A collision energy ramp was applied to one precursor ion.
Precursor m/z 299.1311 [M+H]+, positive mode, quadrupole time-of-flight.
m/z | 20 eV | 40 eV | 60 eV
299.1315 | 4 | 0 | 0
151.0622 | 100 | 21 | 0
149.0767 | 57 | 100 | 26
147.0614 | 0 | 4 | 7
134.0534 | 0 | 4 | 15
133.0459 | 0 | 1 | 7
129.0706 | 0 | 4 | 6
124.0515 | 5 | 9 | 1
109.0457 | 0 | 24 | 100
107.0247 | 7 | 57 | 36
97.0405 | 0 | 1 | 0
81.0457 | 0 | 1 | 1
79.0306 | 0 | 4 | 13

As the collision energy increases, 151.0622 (C6H7N4O+) gives way to 109.0457 (C7H6F+) as the dominant ion.
- What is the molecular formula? C16H15FN4O
- Give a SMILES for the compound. Cc1noc2ncnc(NC3CCCc4cc(F)ccc43)c12
